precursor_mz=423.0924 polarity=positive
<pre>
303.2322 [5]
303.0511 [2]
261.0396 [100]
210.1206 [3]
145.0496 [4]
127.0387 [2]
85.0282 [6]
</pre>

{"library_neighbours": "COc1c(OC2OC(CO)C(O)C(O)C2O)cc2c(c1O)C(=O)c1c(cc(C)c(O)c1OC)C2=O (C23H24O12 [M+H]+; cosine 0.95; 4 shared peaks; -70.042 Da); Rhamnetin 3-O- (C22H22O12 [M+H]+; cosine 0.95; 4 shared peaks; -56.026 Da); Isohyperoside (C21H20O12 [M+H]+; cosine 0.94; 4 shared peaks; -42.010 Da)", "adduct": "[M+H]+", "candidate_formulas": "C13H23Cl2F2N4O3P (-0.4 ppm), C19H18O11 (+0.5 ppm), C29H11FN2O (-1.0 ppm), C12H18N6O9S (-1.1 ppm), C12H21ClF2N4O6S (+3.0 ppm); 142 CHNOPSFCl formulas within 5 ppm", "formula": "C19H18O11", "fragments": "261.0396 C13H9O6+; 145.0496 C6H9O4+; 85.0282 C4H5O2+", "class": "1-benzopyrans", "smiles": "O=c1c2c(O)cc(OC3OC(CO)C(O)C(O)C3O)cc2oc2c(O)ccc(O)c12", "instrument": "Orbitrap ID-X", "collision_energy": "20% (normalized)"}
